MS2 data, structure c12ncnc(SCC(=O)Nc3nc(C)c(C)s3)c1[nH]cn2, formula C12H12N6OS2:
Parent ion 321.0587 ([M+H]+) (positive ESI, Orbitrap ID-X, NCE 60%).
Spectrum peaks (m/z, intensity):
87.0262 36
119.0351 92 C5H3N4+
121.0508 21 C5H5N4+
125.0041 23
129.0480 259 C5H9N2S+
137.0457 28
138.0120 40
165.0229 999 C6H5N4S+
193.0178 246 C7H5N4OS+
